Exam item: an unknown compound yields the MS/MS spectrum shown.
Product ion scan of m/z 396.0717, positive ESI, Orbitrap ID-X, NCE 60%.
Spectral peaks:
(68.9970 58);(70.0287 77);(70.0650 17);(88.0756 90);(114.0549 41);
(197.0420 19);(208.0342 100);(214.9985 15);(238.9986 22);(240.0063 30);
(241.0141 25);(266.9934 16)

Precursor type [M+H]+; M(neutral) = 396.0717 - 1.0073 = 395.0644 Da.
Taking C21H17NO3S2 from the 92 candidates at 5 ppm (-1.4 ppm error, RDBE 14).
Fragment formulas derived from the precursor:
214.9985 C12H7S2+, loss of C9H11NO3
88.0756 C4H10NO+, loss of C17H8O2S2
70.0650 C4H8N+, loss of C17H10O3S2
70.0287 C3H4NO+, loss of C18H14O2S2
Putative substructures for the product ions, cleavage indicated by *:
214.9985 *c1cccc2c1Sc1ccccc1S2
88.0756 *N1CCOCC1
Note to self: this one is O=c1cc(-c2cccc3c2Sc2ccccc2S3)oc(N2CCOCC2)c1, C21H17NO3S2.
Be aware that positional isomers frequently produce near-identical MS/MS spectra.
